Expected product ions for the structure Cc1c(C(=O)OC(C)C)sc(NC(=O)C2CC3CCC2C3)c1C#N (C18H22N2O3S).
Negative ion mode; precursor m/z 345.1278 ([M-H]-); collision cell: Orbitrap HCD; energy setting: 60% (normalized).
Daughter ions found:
>30%: 259.0904 [C14H15N2OS-]	136.0095 [C6H4N2S-]. 5-30%: 137.0172 [C6H5N2S-]	303.0804 [C15H15N2O3S-]	229.0434 [C12H9N2OS-]. <5%: 345.1275 [C18H21N2O3S-]	258.0826 [C14H14N2OS-]	187.0870	135.0016 [C6H3N2S-].
